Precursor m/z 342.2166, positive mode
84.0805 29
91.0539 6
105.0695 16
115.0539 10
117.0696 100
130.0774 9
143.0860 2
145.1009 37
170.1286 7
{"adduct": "[M+H]+", "candidate_formulas": "C15H28ClN7 (-0.4 ppm), C17H31ClF3N (-1.1 ppm), C13H24FN9O (+1.6 ppm), C20H27N3O2 (-2.9 ppm), C11H29FN7O2P (-3.3 ppm); 15 CHNOPSFCl formulas within 5 ppm", "formula": "C20H27N3O2", "smiles": "C1CC(N2CCNC2=O)CN(C(=O)C2(c3ccccc3C)CCC2)C1", "instrument": "Orbitrap ID-X", "collision_energy": "NCE 60"}
